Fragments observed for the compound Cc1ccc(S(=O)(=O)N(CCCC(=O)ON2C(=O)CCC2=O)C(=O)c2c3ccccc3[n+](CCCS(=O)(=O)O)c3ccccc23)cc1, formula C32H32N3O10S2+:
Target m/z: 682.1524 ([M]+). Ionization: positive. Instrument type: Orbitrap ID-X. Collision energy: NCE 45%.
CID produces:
Big peaks [over 30%]: [180.0808 [C13H10N+]; 205.0759; 208.0757 [C14H10NO+]; 245.1071; 317.0713; 327.0796 [C17H15N2O3S+]]
Mid-size peaks [5 to 30%]: [123.0109 [C3H7O3S+]; 155.0159 [C7H7O2S+]; 206.0600 [C14H8NO+]; 218.0840; 231.0917; 244.0995; 272.0946; 301.0764; 328.0996; 367.1103 [C20H19N2O3S+]]
